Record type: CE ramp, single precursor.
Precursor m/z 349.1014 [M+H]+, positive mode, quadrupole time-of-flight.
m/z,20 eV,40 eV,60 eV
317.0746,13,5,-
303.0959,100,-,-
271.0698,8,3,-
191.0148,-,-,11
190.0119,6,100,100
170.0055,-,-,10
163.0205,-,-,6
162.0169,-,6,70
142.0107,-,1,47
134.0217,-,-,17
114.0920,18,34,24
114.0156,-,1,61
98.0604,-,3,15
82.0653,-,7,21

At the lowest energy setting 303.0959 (C13H14F3N2O3+) is the base peak; at the highest, 190.0119 (C7H3F3NO2+) is.
fragments	317.0746 C13H12F3N2O4+; 303.0959 C13H14F3N2O3+; 190.0119 C7H3F3NO2+; 162.0169 C6H3F3NO+; 134.0217 C5H3F3N+; 114.0920 C6H12NO+; 98.0604 C5H8NO+; 82.0653 C5H8N+
formula	C14H15F3N2O5
name	2-(methoxymethyl)-1-[2-oxo-6-(trifluoromethyl)-1,2-dihydropyridine-3-carbonyl]pyrrolidine-2-carboxylic acid
smiles	COCC1(C(=O)O)CCCN1C(=O)c1ccc(C(F)(F)F)[nH]c1=O
